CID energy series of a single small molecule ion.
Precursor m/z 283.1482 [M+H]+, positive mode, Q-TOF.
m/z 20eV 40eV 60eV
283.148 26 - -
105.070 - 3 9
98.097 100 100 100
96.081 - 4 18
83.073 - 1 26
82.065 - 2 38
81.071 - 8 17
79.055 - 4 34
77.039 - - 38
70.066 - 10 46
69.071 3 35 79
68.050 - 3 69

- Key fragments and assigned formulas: 98.097 C6H12N+, 96.081 C6H10N+, 83.073 C5H9N+, 82.065 C5H8N+, 81.071 C6H9+, 79.055 C6H7+, 77.039 C6H5+, 70.066 C4H8N+
- What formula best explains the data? C14H22N2O2S
- Best-matching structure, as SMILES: CCc1ccccc1S(=O)(=O)NC1CCNCC1C
